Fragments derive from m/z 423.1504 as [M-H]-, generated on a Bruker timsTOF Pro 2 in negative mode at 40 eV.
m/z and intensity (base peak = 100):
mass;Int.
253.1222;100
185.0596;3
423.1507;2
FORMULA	C22H24N4O3S
SMILES	CN(c1ccccc1)S(=O)(=O)c1cccc(C(=O)Nc2ccnn2C2CCCC2)c1
NAME	N-(1-cyclopentyl-1H-pyrazol-5-yl)-3-[methyl(phenyl)sulfamoyl]benzamide
